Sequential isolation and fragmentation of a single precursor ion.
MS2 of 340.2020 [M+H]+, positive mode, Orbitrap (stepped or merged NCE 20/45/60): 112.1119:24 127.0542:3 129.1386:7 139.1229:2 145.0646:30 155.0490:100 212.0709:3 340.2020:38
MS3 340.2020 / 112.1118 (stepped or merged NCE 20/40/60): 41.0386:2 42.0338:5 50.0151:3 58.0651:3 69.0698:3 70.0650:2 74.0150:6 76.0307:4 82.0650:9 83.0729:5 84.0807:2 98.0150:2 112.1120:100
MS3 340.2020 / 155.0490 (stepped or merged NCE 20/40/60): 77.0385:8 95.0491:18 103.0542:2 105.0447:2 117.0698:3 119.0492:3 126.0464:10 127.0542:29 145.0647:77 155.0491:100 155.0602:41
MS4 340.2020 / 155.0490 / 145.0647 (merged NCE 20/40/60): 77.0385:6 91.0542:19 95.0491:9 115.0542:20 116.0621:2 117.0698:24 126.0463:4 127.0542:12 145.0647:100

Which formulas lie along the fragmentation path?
C20H26N3O2+, minus C13H12N2O2 gives C7H14N+
C20H26N3O2+, minus C9H19N3O gives C11H7O+
{"formula": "C20H25N3O2", "smiles": "CN1CCC(CNC(=O)CNC(=O)c2ccc3ccccc3c2)CC1"}
